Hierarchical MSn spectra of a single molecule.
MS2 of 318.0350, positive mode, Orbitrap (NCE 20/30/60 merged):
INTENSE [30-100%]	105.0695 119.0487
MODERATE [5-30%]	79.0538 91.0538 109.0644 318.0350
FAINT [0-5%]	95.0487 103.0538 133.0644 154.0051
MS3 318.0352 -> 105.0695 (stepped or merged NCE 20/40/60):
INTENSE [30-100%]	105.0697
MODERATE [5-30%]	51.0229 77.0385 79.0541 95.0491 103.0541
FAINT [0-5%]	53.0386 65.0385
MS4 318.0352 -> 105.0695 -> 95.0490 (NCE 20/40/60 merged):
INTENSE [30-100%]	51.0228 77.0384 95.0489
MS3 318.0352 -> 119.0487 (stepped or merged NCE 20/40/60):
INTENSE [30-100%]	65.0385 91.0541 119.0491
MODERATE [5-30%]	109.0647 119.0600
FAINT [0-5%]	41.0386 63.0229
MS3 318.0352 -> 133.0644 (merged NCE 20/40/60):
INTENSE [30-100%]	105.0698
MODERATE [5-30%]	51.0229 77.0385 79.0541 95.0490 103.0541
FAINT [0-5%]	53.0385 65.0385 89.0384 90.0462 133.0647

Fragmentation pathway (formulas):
C16H13ClNO2S+ -(C8H4ClNO2S)-> C8H9+
C16H13ClNO2S+ -(C8H6ClNOS)-> C8H7O+
C16H13ClNO2S+ -(C7H4ClNOS)-> C9H9O+
PRECURSOR_TYPE: [M+H]+. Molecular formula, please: C16H12ClNO2S. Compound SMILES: Cc1ccc(C(=O)CSc2nc3cc(Cl)ccc3o2)cc1.
